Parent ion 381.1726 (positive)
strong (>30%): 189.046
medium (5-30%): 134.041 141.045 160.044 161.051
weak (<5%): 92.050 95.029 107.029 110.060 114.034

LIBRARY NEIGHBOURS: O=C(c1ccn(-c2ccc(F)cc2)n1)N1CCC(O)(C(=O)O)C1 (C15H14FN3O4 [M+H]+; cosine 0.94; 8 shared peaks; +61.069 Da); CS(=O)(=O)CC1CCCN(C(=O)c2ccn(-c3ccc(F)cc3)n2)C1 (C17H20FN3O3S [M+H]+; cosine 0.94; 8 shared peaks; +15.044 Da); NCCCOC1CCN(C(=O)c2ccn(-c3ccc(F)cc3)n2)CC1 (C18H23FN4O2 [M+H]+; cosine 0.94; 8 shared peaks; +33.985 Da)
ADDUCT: [M+H]+
FORMULA: C21H21FN4O2
FRAGMENTS: 189.046 C10H6FN2O+; 161.051 C9H6FN2+; 160.044 C9H5FN2+; 141.045 C9H5N2+
NAME: 2-({1-[1-(2-fluorophenyl)-1H-pyrazole-3-carbonyl]piperidin-4-yl}oxy)-3-methylpyridine
SMILES: Cc1cccnc1OC1CCN(C(=O)c2ccn(-c3ccccc3F)n2)CC1
INSTRUMENT: Bruker timsTOF Pro 2
COLLISION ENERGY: 60 eV
CCS: 188.6
